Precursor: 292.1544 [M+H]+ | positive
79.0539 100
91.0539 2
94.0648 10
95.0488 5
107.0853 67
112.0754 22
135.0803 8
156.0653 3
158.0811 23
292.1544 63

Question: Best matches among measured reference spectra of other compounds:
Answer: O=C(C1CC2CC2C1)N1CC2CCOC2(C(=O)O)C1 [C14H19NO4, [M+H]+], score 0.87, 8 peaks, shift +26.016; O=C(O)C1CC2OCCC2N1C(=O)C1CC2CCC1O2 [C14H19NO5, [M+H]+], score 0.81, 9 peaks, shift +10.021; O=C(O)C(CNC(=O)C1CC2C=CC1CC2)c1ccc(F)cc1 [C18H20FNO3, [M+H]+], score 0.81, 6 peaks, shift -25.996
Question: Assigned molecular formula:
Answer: C16H21NO4
Question: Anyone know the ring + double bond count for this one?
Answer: 7
Question: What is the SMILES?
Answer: O=C(O)C1CC2OCCC2N1C(=O)C1CC2C=CC1CC2
Question: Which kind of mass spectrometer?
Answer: Orbitrap ID-X
Question: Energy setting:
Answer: NCE 20/45/60 merged
